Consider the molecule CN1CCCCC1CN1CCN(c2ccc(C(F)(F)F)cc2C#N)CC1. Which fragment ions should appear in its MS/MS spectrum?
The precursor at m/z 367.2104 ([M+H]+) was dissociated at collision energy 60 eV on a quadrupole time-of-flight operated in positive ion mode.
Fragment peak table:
70.066 3
81.071 4
84.082 6
112.113 100
Ion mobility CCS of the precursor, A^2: 183.2
